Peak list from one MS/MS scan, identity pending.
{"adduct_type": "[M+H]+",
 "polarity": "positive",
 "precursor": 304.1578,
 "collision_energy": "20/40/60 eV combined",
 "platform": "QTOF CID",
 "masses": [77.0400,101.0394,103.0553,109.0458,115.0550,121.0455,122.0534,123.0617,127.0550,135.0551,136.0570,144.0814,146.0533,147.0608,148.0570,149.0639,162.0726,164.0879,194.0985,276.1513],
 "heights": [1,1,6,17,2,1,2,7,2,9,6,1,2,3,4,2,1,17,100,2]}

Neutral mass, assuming [M+H]+: 304.1578 - 1.0073 = 303.1505 Da.
A 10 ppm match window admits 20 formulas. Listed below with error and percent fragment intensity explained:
C12H19F2N5O2 -0.5 ppm, 93%
C13H23FN3O2P -2.2 ppm, 93%
C15H18FN5O +3.2 ppm, 100%
C12H22FN5OS -7.9 ppm, 90%
C10H21N7O2S +9.2 ppm, 83%
Most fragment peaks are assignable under C15H18FN5O, so it is kept (+3.2 ppm, RDBE 9).
Observed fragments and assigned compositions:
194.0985 C11H13FNO+, loss of C4H6N4
164.0879 C10H11FN+, loss of C5H8N4O
148.0570 C9H7FN+, loss of C6H12N4O
136.0570 C8H7FN+, loss of C7H12N4O
123.0617 C8H8F+, loss of C7H11N5O
109.0458 C7H6F+, loss of C8H13N5O; fluorobenzyl
Annotation: Fc1ccc(C2CN(Cc3nnnn3C3CC3)CCO2)cc1, C15H18FN5O
Positional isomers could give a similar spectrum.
